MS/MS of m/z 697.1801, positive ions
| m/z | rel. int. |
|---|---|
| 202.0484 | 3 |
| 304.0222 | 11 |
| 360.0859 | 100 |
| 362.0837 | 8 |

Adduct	[2M+Na]+
Neutral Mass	337.0959
Formula	C14H18F3NO3S
Precursor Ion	C28H36F6N2NaO6S2+
Instrument	Bruker timsTOF Pro 2
Collision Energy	40 eV
Ccs	242.8
